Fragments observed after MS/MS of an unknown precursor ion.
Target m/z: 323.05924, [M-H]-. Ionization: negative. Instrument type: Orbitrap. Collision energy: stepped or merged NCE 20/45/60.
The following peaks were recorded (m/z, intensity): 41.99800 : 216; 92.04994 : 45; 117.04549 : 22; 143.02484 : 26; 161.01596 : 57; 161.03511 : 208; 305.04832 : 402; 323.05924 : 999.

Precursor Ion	C18H12ClN2O2-
Formula	C18H13ClN2O2
Smiles	NC(=O)c1ccccc1NC(=O)c1cccc2c(Cl)cccc12
